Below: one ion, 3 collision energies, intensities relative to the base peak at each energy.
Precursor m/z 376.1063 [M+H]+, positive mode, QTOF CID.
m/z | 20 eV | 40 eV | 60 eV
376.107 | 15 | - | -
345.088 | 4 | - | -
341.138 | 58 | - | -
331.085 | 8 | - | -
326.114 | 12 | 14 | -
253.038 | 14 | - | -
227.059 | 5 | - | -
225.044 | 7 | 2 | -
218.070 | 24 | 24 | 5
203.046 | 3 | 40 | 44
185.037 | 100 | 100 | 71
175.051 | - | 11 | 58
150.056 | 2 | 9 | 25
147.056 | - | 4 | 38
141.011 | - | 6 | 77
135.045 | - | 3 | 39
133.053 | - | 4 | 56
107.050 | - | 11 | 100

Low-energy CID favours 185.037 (C9H10ClO2+), whereas high-energy CID favours 107.050 (C7H7O+).
Identify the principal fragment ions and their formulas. 341.138 C18H19N3O4+, 326.114 C17H16N3O4+, 253.038 C11H10ClN2O3+, 203.046 C10H7N2O3+, 185.037 C9H10ClO2+, 141.011 C7H6ClO+, 135.045 C8H7O2+, 107.050 C7H7O+. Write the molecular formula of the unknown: C18H18ClN3O4. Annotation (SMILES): COc1ccc(Cc2noc(-c3noc4c3CCCC4)n2)c(Cl)c1OC.
